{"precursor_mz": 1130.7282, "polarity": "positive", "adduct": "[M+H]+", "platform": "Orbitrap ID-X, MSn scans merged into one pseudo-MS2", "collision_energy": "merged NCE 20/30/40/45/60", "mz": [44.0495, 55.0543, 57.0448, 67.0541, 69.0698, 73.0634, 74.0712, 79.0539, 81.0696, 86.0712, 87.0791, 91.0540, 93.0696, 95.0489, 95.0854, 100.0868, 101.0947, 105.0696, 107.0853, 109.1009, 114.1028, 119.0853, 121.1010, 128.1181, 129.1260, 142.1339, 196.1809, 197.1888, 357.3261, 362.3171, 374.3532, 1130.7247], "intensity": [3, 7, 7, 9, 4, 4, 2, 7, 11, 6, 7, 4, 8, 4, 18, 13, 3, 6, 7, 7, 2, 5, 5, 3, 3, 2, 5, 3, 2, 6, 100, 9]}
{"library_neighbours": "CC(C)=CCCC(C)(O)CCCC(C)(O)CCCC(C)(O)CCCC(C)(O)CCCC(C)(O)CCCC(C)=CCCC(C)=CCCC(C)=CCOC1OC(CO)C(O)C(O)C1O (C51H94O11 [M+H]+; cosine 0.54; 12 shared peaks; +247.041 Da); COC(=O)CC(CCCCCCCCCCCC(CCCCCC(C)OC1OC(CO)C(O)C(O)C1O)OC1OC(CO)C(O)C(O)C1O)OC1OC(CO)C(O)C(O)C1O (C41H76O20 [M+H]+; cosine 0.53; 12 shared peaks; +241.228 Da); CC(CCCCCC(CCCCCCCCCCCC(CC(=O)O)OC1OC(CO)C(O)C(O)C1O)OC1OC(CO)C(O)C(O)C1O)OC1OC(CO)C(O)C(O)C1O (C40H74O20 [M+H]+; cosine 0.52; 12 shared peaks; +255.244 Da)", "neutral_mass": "1129.7237", "formula": "C58H103N3O18", "fragments": "100.0868 C4H10N3+, 87.0791 C3H9N3+, 57.0448 C2H5N2+", "diagnostic_ions": "69.0698 = prenyl cation", "class": "Macrolides and analogues", "np_class": "Polyketides > Macrolides", "smiles": "CN=C(N)NCCCCCC=C(C)CC(C)C1OC(=O)C(C)C(O)C=CC(C)C(O)CC(O)C(C)C(O)CCC(C)C(O)CC2(O)OC(CC(OC(=O)CC(=O)O)CC(O)CC(O)C(C)C(O)C(C)=CCCC1C)CC(O)C2O", "name": "Guanidylfungin A", "reported_from": "Streptomyces hygroscopicus"}
